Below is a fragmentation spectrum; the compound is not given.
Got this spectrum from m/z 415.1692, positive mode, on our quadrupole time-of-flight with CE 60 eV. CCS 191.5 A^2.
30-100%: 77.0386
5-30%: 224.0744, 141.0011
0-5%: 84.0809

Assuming [M+H]+, subtracting the adduct gives 415.1692 - 1.0073 = 414.1619 Da for the neutral.
155 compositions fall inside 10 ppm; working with C22H26N2O4S (+1.4 ppm; RDBE 11).
Fragments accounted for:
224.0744 C11H14NO2S+, loss of C11H13NO2
141.0011 C6H5O2S+, loss of C16H22N2O2
77.0386 C6H5+, loss of C16H22N2O4S; phenyl
Substructures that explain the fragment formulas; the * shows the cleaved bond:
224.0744 *C1CCCCN1S(=O)(=O)c1ccccc1
141.0011 *S(=O)(=O)c1ccccc1
77.0386 *c1ccccc1
Spectrum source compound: COc1ccc2c(c1)CCCN2C(=O)C1CCCCN1S(=O)(=O)c1ccccc1, C22H26N2O4S.
